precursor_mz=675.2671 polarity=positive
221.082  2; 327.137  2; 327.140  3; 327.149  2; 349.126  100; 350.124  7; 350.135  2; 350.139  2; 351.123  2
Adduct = [2M+Na]+
Neutral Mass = 326.1379
Formula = C17H18N4O3
Smiles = COc1ccc(CC(=O)NCc2nnc3ccccn23)cc1OC
Instrument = Bruker timsTOF Pro 2
Collision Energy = 20 eV
Ccs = 243.2
